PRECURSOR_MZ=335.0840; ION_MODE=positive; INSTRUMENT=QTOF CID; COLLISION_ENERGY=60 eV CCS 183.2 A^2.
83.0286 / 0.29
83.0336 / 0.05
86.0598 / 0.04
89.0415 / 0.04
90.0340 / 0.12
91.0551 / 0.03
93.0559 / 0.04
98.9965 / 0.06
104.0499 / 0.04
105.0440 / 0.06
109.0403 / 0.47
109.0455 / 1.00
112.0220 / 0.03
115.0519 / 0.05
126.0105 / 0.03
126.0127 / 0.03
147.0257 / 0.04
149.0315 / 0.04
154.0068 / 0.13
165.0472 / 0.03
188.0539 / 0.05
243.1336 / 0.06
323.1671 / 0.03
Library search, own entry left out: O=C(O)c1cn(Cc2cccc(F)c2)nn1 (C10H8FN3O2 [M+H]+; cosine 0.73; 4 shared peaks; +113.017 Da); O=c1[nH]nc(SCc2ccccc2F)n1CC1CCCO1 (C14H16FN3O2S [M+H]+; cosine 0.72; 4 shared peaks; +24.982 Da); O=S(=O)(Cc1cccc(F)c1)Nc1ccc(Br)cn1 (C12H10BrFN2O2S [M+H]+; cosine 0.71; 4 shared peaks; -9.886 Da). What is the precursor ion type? [M+Na]+. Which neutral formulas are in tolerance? C22H13FO (-0.8 ppm), C14H17FN2O3S (+1.2 ppm), C14H15ClF2N4 (-1.8 ppm), C19H14F2O2 (-4.5 ppm); 57 CHNOPSFCl formulas within 10 ppm. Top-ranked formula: C14H17FN2O3S. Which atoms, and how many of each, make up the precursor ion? C14H17FN2NaO3S+. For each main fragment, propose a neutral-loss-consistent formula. 126.0127 C6H6OS+; 109.0455 C7H6F+; 105.0440 C6H5N2+. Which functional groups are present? sulfone, benzene ring, aryl fluoride. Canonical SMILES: n1oc(C(C)(C)C)nc1CS(=O)(=O)Cc1ccc(F)cc1.
